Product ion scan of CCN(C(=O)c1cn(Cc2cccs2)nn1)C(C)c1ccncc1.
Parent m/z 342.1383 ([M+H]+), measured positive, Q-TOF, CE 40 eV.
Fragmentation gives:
msms = {
    97.0112: (100, "C5H5S+"),
    149.1085: (20, "C9H13N2+"),
    145.0767: (17, "C9H9N2+"),
    216.1154: 17,
    107.0728: (12, "C7H9N+"),
    121.0761: (7, "C7H9N2+"),
    174.1030: 7,
    149.0722: (7, "C8H9N2O+")
}
CCS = 275.0
